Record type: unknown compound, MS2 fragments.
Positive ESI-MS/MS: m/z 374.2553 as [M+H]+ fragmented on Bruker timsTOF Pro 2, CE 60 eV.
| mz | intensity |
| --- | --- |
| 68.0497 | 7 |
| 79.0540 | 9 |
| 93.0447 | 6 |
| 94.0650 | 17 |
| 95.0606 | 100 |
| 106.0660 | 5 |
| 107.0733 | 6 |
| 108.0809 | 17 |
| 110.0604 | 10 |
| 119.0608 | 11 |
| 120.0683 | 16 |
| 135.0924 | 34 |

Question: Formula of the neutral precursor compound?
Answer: C20H31N5O2
Question: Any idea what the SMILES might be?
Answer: CCN1CCCC(CN(C)C(=O)Cc2c(C)noc2C)C1c1cnn(C)c1
